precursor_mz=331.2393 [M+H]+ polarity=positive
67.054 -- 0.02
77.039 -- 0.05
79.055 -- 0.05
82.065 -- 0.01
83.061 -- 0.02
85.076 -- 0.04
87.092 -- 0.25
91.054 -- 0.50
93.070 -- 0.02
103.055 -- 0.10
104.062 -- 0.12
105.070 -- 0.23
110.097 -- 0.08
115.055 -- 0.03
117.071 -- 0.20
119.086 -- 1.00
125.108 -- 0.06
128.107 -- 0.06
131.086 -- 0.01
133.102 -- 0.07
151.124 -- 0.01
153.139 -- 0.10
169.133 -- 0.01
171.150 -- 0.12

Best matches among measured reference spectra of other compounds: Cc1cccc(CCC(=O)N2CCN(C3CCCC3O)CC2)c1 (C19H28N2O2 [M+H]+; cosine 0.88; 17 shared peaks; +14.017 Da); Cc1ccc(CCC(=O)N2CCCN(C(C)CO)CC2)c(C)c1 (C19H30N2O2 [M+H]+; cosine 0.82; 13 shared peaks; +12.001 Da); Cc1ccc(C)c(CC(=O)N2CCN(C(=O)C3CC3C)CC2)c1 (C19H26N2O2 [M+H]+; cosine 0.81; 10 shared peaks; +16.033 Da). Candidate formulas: C17H31FN2O3 (+0.5 ppm), C13H30N8S (+1.8 ppm), C20H30N2O2 (+3.9 ppm), C15H31ClN6 (+6.5 ppm), C13H27FN8O (+8.6 ppm); 13 CHNOPSFCl formulas within 10 ppm. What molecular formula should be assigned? C20H30N2O2. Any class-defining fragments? 91.054 = benzyl/tropylium. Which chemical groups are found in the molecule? amide; alcohol; tertiary amine; benzene ring; piperazine. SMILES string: CCc1ccc(CCC(=O)N2CCN(C3CCCC3O)CC2)cc1. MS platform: Bruker timsTOF Pro 2. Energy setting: 60 eV.
